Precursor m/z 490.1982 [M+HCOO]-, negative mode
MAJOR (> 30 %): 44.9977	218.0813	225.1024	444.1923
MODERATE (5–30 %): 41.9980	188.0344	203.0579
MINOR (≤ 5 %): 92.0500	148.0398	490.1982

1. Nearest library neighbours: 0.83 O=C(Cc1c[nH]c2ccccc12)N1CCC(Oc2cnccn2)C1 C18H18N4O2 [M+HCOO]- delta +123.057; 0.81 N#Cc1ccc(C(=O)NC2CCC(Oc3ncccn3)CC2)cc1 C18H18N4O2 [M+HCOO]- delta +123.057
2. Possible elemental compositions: C26H27N3O4 (-0.4 ppm), C17H37FN3O3PS2 (+0.4 ppm), C19H32F4NO4P (-1.1 ppm), C21H30F3N3O2S (-2.4 ppm); 74 CHNOPSFCl formulas within 5 ppm
3. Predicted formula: C26H27N3O4
4. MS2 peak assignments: 444.1923 C26H26N3O4-; 225.1024 C14H13N2O-; 218.0813 C12H12NO3-
5. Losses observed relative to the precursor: CH2O2 (formic acid from the adduct) to 444.1923
6. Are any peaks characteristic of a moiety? 41.9980 = cyanate
7. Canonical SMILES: c1c(N2CC(NC(=O)NC(c3ccccc3)c3ccccc3)CC2=O)ccc(OC)c1OC
8. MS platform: Orbitrap ID-X
9. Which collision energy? merged NCE 15/20/60
